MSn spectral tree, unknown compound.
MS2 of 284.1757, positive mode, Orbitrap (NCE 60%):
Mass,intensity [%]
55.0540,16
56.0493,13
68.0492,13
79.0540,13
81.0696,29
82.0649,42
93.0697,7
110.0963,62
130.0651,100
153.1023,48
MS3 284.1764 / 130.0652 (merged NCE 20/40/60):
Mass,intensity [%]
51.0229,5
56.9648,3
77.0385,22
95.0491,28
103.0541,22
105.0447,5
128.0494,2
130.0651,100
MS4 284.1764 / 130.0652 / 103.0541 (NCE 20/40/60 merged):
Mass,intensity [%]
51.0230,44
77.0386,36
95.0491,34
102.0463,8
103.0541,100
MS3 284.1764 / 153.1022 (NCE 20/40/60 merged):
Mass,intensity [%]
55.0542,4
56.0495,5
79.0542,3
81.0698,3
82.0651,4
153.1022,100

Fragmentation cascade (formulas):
C17H22N3O+, minus C8H14N2O gives C9H8N+, minus CHN gives C8H7+
C17H22N3O+, minus C9H9N gives C8H13N2O+
adduct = [M+H]+
formula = C17H21N3O
smiles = O=C(Cc1c[nH]c2ccccc12)NC1CN2CCC1CC2
